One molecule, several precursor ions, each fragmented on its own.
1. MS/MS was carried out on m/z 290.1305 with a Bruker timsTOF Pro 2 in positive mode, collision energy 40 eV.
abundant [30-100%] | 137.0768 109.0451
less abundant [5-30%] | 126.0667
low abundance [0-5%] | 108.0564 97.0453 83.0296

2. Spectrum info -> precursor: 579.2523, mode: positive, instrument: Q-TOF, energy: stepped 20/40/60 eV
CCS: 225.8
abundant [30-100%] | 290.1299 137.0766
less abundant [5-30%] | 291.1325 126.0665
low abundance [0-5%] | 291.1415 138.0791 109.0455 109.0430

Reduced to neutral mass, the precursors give 289.1232 from 290.1305 as [M+H]+, 289.1225 from 579.2523 as [2M+H]+.
Q: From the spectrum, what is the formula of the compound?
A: C15H16FN3O2
Q: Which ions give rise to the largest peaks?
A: from the [2M+H]+ precursor, 290.1299 C15H17FN3O2+; 137.0766 C9H10F+; 126.0665 C5H8N3O+
Q: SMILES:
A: Cc1cc(NC(=O)C(C)(C)c2ccc(F)cc2)nc(=O)[nH]1
